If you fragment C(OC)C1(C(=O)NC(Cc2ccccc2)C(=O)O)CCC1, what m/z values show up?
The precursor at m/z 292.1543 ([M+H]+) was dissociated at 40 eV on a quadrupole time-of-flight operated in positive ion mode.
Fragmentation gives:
65.0388 -> I=11 [C5H5+]; 67.0545 -> I=100 [C5H7+]; 69.0701 -> I=4 [C5H9+]; 95.0491 -> I=2 [C6H7O+]; 99.0805 -> I=50 [C6H11O+];
103.0543 -> I=9 [C8H7+]; 120.0807 -> I=43 [C8H10N+]; 128.0491 -> I=5 [C9H6N+]; 146.0595 -> I=6 [C9H8NO+]
